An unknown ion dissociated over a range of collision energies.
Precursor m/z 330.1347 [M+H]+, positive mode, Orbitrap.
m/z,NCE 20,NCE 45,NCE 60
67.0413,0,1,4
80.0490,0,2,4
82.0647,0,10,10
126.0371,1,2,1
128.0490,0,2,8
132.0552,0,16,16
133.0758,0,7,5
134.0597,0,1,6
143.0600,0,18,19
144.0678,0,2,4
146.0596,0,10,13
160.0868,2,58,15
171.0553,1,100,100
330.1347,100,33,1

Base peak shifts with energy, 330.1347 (C19H16N5O+) first, then 171.0553 (C10H7N2O+) at the top of the ramp.
Question: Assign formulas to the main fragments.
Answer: 171.0553 C10H7N2O+, 160.0868 C9H10N3+, 143.0600 C9H7N2+, 132.0552 C7H6N3+
Question: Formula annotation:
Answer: C19H15N5O
Question: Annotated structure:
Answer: c12cccnc1cccc2NC(=O)c1ccc2nc(C3CC3)cn2n1
